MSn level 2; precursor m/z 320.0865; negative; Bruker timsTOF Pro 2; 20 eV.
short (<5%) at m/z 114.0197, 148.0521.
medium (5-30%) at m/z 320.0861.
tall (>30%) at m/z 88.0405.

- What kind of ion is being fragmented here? [M-H]-
- What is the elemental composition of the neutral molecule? C12H14F3N3O4
- Which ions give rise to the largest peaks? 114.0197 C4H4NO3-, 88.0405 C3H6NO2-
- What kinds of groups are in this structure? carboxylic acid; urea; pyridine; trifluoromethyl
- Propose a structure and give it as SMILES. O=C(O)CCNC(=O)NCc1cccnc1OCC(F)(F)F
- Name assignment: 3-[({[2-(2,2,2-trifluoroethoxy)pyridin-3-yl]methyl}carbamoyl)amino]propanoic acid
